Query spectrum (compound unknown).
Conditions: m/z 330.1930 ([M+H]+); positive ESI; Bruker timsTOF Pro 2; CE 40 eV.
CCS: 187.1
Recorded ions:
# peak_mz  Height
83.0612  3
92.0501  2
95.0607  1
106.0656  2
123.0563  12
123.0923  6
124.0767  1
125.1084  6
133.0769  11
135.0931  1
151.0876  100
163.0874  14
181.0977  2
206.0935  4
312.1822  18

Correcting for [M+H]+, the parent compound comes out at 330.1930 - 1.0073 = 329.1857 Da.
26 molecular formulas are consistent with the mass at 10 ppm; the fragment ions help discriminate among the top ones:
C17H23N5O2 +1.7 ppm, 100%
C14H24FN5O3 -1.8 ppm, 88%
C12H24ClN9 +4.3 ppm, 90%
Annotation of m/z 312.1822 as C17H22N5O+ requires C17H23N5O2; C12H24ClN9 cannot supply it.
Formula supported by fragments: C17H23N5O2, +1.7 ppm, RDBE 9.
Formulas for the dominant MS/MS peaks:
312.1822 C17H22N5O+, loss of water (H2O)
163.0874 C9H11N2O+, loss of C8H13N3O
151.0876 C8H11N2O+, loss of C9H13N3O
133.0769 C8H9N2+, loss of C9H15N3O2
123.0563 C6H7N2O+, loss of C11H17N3O
Give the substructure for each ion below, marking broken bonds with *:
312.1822 *CCN(CC*)c1ccc(NC(=O)c2cn(C)nc2C(C)C)nc1
163.0874 *c1ccc(N2CCOCC2)cn1
151.0876 *C(=O)c1cn(C)nc1C(C)C
123.0563 *C(=O)Nc1ccc(*)cn1
Identified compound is 1-methyl-N-[5-(morpholin-4-yl)pyridin-2-yl]-3-(propan-2-yl)-1H-pyrazole-4-carboxamide; C17H23N5O2; CC(C)c1nn(C)cc1C(=O)Nc1ccc(N2CCOCC2)cn1
